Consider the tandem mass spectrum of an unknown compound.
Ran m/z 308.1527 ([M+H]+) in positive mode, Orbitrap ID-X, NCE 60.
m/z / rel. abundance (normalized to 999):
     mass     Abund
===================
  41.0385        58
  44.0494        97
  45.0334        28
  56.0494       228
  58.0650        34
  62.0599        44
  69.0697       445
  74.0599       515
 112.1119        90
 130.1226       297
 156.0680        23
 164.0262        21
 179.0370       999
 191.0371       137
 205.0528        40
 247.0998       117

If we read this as [M+H]+, the neutral should be 308.1527 - 1.0073 = 307.1454 Da.
12 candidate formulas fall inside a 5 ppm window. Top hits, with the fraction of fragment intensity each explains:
C13H25NO5S +0.3 ppm, 99%
C11H19F2N5O3 -0.6 ppm, 100%
C16H22ClN3O +0.9 ppm, 100%
C15H22N3O2P +1.5 ppm, 100%
Coverage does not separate C16H22ClN3O from C11H19F2N5O3; the formula is C16H22ClN3O (+0.9 ppm, RDBE 7).
Fragment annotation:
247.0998 C14H16ClN2+, loss of C2H7NO
191.0371 C10H8ClN2+, loss of C6H15NO
179.0370 C9H8ClN2+, loss of C7H15NO
130.1226 C7H16NO+, loss of C9H7ClN2
74.0599 C3H8NO+, loss of C13H15ClN2
69.0697 C5H9+, loss of C11H14ClN3O
56.0494 C3H6N+, loss of C13H17ClN2O
Possible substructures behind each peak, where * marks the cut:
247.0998 *CCCC(C)Nc1ccnc2cc(Cl)ccc12
191.0371 *C(*)Nc1ccnc2cc(Cl)ccc12
179.0370 *Nc1ccnc2cc(Cl)ccc12
130.1226 *C(C)CCCNCCO
Here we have Cletoquine, C16H22ClN3O, whose SMILES is CC(CCCNCCO)Nc1ccnc2cc(Cl)ccc12.
